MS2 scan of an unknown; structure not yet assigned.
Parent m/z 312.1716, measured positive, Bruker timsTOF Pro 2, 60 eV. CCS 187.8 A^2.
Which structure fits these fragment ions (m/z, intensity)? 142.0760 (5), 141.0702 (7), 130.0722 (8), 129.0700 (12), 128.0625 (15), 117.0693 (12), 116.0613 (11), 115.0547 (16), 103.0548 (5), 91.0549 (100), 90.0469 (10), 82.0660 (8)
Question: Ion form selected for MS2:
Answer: [M+H]+
Question: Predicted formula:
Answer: C18H21N3O2
Question: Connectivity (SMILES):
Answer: O=C(c1ccc(Cn2ccnc2)cc1)N1CCOCC1C1CC1
Question: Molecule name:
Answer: 3-cyclopropyl-4-{4-[(1H-imidazol-1-yl)methyl]benzoyl}morpholine
